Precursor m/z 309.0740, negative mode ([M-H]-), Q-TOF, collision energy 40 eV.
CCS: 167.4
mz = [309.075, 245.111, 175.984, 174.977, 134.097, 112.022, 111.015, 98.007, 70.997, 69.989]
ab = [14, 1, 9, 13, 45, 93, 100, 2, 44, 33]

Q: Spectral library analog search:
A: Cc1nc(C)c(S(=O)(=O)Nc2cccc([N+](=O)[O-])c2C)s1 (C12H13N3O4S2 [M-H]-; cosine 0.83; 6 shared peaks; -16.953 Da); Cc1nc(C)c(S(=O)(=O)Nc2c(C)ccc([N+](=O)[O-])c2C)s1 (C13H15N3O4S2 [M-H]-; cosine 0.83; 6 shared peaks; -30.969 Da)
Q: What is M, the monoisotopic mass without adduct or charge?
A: 310.0810
Q: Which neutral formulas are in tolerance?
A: C14H18N2O2S2 (+1.0 ppm), C12H19ClO7 (-2.1 ppm), C13H17ClF2O4 (+9.5 ppm); 66 CHNOPSFCl formulas within 10 ppm
Q: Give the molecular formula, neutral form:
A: C14H18N2O2S2
Q: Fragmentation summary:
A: 175.984 C5H6NO2S2-; 174.977 C5H5NO2S2-; 134.097 C9H12N-; 112.022 C5H6NS-; 111.015 C5H5NS-
Q: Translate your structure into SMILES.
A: CCc1cccc(C)c1NS(=O)(=O)c1sc(C)nc1C
